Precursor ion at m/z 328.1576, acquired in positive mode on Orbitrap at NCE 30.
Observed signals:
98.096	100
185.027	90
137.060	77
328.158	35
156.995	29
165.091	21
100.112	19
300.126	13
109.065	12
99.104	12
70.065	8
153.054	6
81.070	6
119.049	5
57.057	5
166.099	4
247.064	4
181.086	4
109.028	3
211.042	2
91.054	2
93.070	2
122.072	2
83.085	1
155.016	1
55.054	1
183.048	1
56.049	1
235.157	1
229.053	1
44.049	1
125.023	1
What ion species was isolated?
[M+H]+
Which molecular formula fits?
C16H25NO4S
Structure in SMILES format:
CCOc1ccc(OCC)c(S(=O)(=O)N2CCCCCC2)c1
